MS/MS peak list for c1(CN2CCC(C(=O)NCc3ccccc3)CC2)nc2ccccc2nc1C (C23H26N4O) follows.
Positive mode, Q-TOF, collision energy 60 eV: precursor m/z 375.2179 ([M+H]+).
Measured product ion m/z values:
Strong: 91.054 [C7H7+] 156.069 [C10H8N2+] 157.076 [C10H9N2+]
Medium: 82.065 [C5H8N+] 96.081 [C6H10N+] 126.092 [C7H12NO+] 130.065 [C9H8N+] 131.062 [C8H7N2+] 142.053 [C9H6N2+] 145.076 [C9H9N2+] 159.092 [C10H11N2+]
Weak: 94.065 [C6H8N+] 98.097 [C6H12N+] 116.050 [C8H6N+] 117.057 [C8H7N+] 118.053 129.045 [C8H5N2+] 155.061 [C10H7N2+] 188.108 [C12H14NO+] 231.150 [C14H19N2O+]
